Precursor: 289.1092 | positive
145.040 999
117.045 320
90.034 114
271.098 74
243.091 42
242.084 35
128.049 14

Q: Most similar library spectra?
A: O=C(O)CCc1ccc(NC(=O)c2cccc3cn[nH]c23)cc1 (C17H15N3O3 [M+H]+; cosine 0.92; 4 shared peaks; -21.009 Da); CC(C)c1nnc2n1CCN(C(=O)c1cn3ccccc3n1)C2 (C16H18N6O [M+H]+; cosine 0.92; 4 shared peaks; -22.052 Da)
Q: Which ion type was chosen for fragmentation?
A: [M+H]+
Q: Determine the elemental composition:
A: C17H12N4O
Q: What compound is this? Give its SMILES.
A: c12ncccc1cccc2NC(=O)c1cccc2cn[nH]c12
Q: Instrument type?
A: Bruker timsTOF Pro 2
Q: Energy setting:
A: 40 eV
Q: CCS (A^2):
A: 161.8
